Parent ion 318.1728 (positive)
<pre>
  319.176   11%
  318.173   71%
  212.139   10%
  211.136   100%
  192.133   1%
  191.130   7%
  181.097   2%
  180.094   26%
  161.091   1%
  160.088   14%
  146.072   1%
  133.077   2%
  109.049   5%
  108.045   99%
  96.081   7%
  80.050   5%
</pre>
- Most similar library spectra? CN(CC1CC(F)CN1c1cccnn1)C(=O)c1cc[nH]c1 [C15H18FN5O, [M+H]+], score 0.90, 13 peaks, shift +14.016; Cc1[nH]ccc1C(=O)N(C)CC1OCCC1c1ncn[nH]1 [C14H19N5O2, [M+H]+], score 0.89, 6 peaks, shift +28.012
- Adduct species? [M+H]+
- Best-fit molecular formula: C16H20FN5O
- Deduce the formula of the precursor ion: C16H21FN5O+
- Fragment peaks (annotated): 211.136 C10H16FN4+, 191.130 C10H15N4+, 180.094 C9H11FN3+, 108.045 C6H6NO+, 96.081 C6H10N+
- Double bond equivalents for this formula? 9
- Inferred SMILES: Cc1[nH]ccc1C(=O)N(C)CC1CC(F)CN1c1ccncn1
- Which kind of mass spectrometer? Bruker timsTOF Pro 2
- Collision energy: stepped 20/40/60 eV
- CCS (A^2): 176.4
